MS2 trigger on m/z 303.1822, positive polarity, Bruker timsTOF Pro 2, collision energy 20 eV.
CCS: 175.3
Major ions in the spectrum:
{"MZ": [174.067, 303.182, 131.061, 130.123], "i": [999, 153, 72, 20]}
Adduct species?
[M+H]+
Give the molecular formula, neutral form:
C16H22N4O2
Can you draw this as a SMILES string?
CCC1(C)CN(C(=O)NCc2cn3ccccc3n2)CCO1
